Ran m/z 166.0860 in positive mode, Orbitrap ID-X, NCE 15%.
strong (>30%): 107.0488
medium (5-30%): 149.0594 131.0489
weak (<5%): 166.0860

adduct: [M+H]+
candidate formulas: C9H11NO2 (-1.5 ppm), C4H12ClN5 (+3.6 ppm)
formula: C9H11NO2
precursor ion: C9H12NO2+
fragments: 149.0594 C9H9O2+, 131.0489 C9H7O+
neutral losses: H3N (ammonia) to 149.0594
class: Organic acids and derivatives > Carboxylic acids and derivatives
smiles: c1ccccc1C(N)CC(=O)O
